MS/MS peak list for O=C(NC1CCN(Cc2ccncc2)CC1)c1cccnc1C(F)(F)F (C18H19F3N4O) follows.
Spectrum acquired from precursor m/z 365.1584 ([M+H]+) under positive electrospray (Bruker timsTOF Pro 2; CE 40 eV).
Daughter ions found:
high (over 30%): m/z 174.0170,175.1232,243.0745
mid (5 to 30%): m/z 80.0496,92.0495,94.0655,96.0810,121.0764,147.0920,147.1043,151.0308,365.1571
low (up to 5%): m/z 173.1078,223.0683,229.0577,286.1184
CCS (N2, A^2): 178.8
